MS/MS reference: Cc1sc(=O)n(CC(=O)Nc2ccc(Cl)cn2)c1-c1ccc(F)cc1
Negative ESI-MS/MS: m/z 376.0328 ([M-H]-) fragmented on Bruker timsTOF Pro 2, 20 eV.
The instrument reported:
127.008 34
162.072 42
188.052 290
205.036 48
206.033 40
208.025 57
222.040 454
298.056 58
305.033 40
332.044 263
376.034 999
Ion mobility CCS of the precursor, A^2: 184.3
